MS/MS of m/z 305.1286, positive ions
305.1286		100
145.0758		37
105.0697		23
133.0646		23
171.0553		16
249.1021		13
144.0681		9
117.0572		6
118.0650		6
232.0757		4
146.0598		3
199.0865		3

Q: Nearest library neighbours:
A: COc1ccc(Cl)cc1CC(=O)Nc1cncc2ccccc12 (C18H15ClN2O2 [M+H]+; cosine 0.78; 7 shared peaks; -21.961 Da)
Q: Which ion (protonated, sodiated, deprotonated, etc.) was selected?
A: [M+H]+
Q: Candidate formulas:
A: C11H18ClFN6O (-0.5 ppm), C19H16N2O2 (+0.5 ppm), C14H17ClN6 (+3.3 ppm), C8H19ClF2N6O2 (-4.2 ppm), C9H22FN2O6P (+4.5 ppm); 22 CHNOPSFCl formulas within 5 ppm
Q: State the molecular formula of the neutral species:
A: C19H16N2O2
Q: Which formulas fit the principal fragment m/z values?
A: 145.0758 C9H9N2+; 133.0646 C9H9O+; 105.0697 C8H9+
Q: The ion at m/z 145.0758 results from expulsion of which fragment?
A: C10H8O2
Q: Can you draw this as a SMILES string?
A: O=C(Nc1cnc2ccccc2c1)C1CCOc2ccccc21
Q: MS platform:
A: Orbitrap ID-X
Q: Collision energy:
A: NCE 15/20/45/60 merged
